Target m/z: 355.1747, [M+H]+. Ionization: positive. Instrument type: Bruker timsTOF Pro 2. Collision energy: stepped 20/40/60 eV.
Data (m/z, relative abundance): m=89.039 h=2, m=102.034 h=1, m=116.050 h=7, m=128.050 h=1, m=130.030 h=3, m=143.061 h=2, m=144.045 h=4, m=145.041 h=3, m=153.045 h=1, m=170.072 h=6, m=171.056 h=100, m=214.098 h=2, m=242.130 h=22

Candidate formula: C17H21F3N4O
Resolved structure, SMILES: CCN(CCN(C)CC(F)(F)F)C(=O)c1ccccc1-n1cccn1
